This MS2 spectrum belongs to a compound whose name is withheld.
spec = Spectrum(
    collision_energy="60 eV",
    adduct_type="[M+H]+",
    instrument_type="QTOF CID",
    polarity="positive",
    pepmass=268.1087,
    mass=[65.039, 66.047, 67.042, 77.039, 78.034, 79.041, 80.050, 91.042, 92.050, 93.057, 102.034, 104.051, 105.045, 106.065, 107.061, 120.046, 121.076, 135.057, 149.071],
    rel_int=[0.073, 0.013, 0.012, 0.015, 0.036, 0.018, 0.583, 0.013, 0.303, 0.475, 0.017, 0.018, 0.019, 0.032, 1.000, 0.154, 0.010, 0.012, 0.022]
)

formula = C15H13N3O2
smiles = N(Cc1cccnc1)C(=O)COc1ccccc1C#N
